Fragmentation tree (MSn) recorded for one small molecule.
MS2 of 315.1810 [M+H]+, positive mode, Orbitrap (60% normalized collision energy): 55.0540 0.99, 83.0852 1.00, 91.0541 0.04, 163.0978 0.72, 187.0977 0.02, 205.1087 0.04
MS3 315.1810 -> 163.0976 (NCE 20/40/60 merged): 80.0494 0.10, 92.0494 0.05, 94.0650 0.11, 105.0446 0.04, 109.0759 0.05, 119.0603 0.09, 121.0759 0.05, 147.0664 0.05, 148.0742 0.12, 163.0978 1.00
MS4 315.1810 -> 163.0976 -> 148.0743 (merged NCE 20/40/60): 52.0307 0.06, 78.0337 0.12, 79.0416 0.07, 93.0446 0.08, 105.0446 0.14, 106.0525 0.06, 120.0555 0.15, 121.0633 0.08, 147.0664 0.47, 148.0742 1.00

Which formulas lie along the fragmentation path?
C17H23N4O2+ -(C9H12O2)-> C8H11N4+ -(CH3)-> C7H8N4+
formula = C17H22N4O2
smiles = Cc1cc(C)c(-c2noc(C)n2)c(NC(=O)C2CCCCC2)n1
name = N-[4,6-DIMETHYL-3-(5-METHYL-1,2,4-OXADIAZOL-3-YL)PYRIDIN-2-YL]CYCLOHEXANECARBOXAMIDE
